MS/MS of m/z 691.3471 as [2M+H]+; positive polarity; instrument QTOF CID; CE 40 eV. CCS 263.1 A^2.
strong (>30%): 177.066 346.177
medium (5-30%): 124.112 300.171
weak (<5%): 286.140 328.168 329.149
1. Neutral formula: C18H23N3O4
2. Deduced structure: NC(=O)NCc1ccc(C(=O)N2C(C(=O)O)CC3CCCCC32)cc1
3. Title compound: 1-{4-[(carbamoylamino)methyl]benzoyl}-octahydro-1H-indole-2-carboxylic acid
